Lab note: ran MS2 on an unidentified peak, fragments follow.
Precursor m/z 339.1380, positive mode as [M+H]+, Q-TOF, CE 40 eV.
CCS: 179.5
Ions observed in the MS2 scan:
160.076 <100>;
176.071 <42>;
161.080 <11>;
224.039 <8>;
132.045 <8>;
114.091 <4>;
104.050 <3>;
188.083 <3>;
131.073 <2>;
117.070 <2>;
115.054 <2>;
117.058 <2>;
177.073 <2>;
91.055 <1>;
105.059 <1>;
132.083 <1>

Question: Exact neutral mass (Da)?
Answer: 338.1300
Question: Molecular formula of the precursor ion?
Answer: C16H23N2O4S+
Question: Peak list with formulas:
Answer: 224.039 C10H10NO3S+, 160.076 C10H10NO+, 132.045 C8H6NO+
Question: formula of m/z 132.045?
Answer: C8H6NO+
Question: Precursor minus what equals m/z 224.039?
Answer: C6H13NO
Question: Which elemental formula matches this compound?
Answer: C16H22N2O4S
Question: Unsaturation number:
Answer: 7
Question: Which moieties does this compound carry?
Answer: lactam, alcohol, sulfonamide, benzene ring, pyrrolidine
Question: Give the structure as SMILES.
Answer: CC1CN(S(=O)(=O)c2ccc(N3CCCC3=O)cc2)CC1CO
